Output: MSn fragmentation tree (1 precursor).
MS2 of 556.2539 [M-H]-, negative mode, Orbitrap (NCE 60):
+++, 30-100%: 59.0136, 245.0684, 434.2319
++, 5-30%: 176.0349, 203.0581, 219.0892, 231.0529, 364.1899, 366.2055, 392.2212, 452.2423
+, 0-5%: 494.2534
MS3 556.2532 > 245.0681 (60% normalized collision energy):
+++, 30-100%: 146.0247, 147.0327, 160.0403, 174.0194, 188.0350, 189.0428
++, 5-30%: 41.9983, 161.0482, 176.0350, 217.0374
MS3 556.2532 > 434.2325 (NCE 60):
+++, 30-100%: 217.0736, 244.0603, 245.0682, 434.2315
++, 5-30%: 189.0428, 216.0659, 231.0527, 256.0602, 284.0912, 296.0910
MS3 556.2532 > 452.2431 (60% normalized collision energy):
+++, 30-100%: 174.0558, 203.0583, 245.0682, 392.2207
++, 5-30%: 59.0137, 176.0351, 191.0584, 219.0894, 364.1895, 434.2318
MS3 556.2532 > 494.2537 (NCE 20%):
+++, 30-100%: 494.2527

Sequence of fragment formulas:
C30H38NO9- -(C3H6O5)-> C27H32NO4-
C30H38NO9- -(C3H4O4)-> C27H34NO5-
C30H38NO9- -(CH2O3)-> C29H36NO6-
Q: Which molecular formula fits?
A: C30H39NO9
Q: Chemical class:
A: Amino acids, peptides, and analogues
Q: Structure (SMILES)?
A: CC(=O)OC1CCC2(C)C(CCC(C)C23Cc2c(O)cc4c(c2O3)CN(C(CCC(=O)O)C(=O)O)C4=O)C1(C)C
